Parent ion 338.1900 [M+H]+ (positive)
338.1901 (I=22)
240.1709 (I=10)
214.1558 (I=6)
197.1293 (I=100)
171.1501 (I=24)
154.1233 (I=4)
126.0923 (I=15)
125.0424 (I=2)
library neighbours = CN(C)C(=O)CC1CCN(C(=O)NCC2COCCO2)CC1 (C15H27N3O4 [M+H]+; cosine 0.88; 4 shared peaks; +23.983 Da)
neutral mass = 337.1824
formula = C17H27N3O2S
fragments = 240.1709 C12H22N3O2+; 214.1558 C10H20N3O2+; 197.1293 C10H17N2O2+; 171.1501 C9H19N2O+; 126.0923 C7H12NO+
smiles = CC(Cc1cccs1)NC(=O)N1CCC(CC(=O)N(C)C)CC1
instrument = Bruker timsTOF Pro 2
collision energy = 20 eV
ccs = 175.6
